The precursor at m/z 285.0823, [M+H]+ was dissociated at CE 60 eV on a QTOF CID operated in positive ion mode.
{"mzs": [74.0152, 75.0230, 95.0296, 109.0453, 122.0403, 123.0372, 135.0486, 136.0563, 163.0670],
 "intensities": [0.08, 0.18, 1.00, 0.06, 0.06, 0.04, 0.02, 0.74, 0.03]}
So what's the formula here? C11H13FN4O2S
Proposed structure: CCS(=O)(=O)Nc1nnn(-c2ccc(F)cc2)c1C
